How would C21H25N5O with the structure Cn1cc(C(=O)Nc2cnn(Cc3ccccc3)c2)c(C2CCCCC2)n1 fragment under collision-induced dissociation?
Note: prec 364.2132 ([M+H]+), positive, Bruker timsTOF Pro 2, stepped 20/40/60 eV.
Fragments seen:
strong (over 30%): 91.0549 364.2146 | medium (5 to 30%): 173.1081 191.1186 255.1865 | weak (up to 5%): 109.0402 123.0561 165.1392 189.1028 272.1511 282.1353
